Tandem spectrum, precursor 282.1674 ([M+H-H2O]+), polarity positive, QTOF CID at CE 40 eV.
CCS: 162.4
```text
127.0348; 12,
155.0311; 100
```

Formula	C16H23F2NO2
Fragments	155.0311 C8H5F2O+, 127.0348 C7H5F2+
Rdbe	5
Smiles	CCC(CC)(CCO)CNC(=O)c1cc(C)c(F)cc1F
